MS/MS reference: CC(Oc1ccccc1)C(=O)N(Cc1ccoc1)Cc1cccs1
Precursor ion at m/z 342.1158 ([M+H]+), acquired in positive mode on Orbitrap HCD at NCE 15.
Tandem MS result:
strong (>30%): 97.0105 [C5H5S+] 110.0599 [C6H8NO+] 177.0368 [C10H9OS+]
medium (5-30%): 121.0647 [C8H9O+] 162.0912 [C10H12NO+] 190.0861 [C11H12NO2+] 258.1123 [C15H16NO3+] 342.1154 [C19H20NO3S+]
